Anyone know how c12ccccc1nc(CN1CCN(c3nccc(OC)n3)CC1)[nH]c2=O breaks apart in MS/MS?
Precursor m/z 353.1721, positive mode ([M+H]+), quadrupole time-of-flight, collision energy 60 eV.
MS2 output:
- s (>30%): 152.0825 [C7H10N3O+]	178.0977 [C9H12N3O+]
- m (5-30%): 82.0656 [C5H8N+]	83.0609 [C4H7N2+]	95.0610 [C5H7N2+]	96.0448	109.0402 [C5H5N2O+]	124.0882 [C6H10N3+]	126.0666 [C5H8N3O+]	138.0670 [C6H8N3O+]	150.0669 [C7H8N3O+]	150.1031 [C8H12N3+]	162.0666 [C8H8N3O+]	163.0747
- w (<5%): 136.0508 [C6H6N3O+]
Ion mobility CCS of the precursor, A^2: 186.8
